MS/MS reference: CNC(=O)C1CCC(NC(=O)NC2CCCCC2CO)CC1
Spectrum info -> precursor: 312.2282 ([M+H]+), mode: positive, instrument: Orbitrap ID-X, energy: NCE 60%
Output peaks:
- dominant, over 30%: 95.085 [C7H11+], 58.028 [C2H4NO+]
- intermediate, 5 to 30%: 140.107 [C8H14NO+], 130.122 [C7H16NO+], 126.091 [C7H12NO+], 83.085 [C6H11+], 81.070 [C6H9+], 67.054 [C5H7+], 55.054 [C4H7+]
- minor, up to 5%: 93.070 [C7H9+]
